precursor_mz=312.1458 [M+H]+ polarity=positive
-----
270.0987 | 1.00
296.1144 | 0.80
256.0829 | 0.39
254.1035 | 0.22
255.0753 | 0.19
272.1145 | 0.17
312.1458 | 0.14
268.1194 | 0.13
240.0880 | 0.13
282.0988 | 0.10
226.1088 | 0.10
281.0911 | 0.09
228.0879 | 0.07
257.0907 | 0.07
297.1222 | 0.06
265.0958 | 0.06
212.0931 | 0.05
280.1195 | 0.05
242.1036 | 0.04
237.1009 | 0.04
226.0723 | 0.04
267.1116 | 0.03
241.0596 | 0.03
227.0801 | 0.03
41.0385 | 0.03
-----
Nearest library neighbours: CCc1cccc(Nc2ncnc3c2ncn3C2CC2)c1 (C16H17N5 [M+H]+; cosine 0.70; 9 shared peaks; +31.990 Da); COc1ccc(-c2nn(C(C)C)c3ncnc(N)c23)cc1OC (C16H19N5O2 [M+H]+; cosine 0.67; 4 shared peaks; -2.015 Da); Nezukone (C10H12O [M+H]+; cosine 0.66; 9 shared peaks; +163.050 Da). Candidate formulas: C8H19ClFN9O (0.0 ppm), C16H17N5O2 (+1.0 ppm), C8H18F5N5O2 (+1.5 ppm), C11H20F3N5S (-2.0 ppm), C13H21ClF3N3 (+2.9 ppm); 13 CHNOPSFCl formulas within 5 ppm. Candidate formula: C16H17N5O2. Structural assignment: COc1cc(Nc2ncnc3c2ncn3C2CC2)cc(OC)c1. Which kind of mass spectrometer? Orbitrap ID-X. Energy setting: NCE 60.
